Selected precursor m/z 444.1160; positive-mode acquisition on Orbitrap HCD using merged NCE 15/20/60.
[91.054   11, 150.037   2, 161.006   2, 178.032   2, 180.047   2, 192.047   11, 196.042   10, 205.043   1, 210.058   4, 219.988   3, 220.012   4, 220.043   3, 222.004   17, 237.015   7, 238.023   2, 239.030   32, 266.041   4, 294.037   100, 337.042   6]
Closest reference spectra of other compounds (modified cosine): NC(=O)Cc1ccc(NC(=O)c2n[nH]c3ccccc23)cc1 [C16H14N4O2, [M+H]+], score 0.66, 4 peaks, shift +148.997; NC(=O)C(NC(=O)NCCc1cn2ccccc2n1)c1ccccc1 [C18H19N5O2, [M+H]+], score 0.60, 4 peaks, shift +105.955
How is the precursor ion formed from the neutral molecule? [M+H]+
From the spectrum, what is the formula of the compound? C20H21N5O3S2
What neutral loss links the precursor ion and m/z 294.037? C8H10N2O
Is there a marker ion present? 91.054 = benzyl/tropylium
Assigned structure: Nn1c(SCC(=O)NC(=O)NCc2ccccc2)nc2sc3c(c2c1=O)CCCC3
